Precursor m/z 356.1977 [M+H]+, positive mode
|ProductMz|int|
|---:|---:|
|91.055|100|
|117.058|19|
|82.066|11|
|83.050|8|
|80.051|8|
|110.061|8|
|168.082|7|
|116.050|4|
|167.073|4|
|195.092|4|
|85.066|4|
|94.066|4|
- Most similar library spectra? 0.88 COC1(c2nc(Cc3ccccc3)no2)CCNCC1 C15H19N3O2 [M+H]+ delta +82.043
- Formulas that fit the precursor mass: C17H32ClF2NS (-2.2 ppm), C20H25N3O3 (+2.3 ppm), C13H22FN9O2 (+6.7 ppm), C13H30FN5OS2 (+8.0 ppm), C10H29N9OS2 (-9.1 ppm); 43 CHNOPSFCl formulas within 10 ppm
- Predicted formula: C20H25N3O3
- Note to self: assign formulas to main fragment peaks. 110.061 C6H8NO+; 91.055 C7H7+; 83.050 C5H7O+; 82.066 C5H8N+; 80.051 C5H6N+
- From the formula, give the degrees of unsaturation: 10
- Compound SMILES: COC1(c2nc(Cc3ccccc3)no2)CCN(C(=O)CC2CC2)CC1
- Instrument: Bruker timsTOF Pro 2
- Energy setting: 60 eV
- Collision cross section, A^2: 186.3
